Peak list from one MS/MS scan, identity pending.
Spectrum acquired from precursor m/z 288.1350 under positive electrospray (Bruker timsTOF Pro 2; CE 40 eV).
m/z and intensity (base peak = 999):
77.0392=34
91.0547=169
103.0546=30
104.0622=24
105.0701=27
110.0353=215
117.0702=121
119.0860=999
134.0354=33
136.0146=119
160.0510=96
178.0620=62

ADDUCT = [M+H]+
NEUTRAL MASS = 287.1270
PRECURSOR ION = C15H18N3O3+
FRAGMENTS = 119.0860 C9H11+; 110.0353 C4H4N3O+; 91.0547 C7H7+
DIAGNOSTIC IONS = 91.0547 = benzyl/tropylium, 77.0392 = phenyl
FORMULA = C15H17N3O3
RDBE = 9
GROUPS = carboxylic acid, amide, benzene ring, pyrazole
SMILES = Cc1ccccc1C(C)CC(=O)Nc1cc(C(=O)O)n[nH]1
